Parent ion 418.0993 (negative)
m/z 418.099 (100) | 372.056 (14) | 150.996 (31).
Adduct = [M+Cl]-
Formula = C20H21N3O3S
Groups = amide; benzene ring; thiophene; pyrimidine
Smiles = O=C(NCCn1cnc2ccsc2c1=O)C1(c2ccccc2)CCOCC1
Instrument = Orbitrap ID-X
Collision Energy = stepped or merged NCE 15/20/60
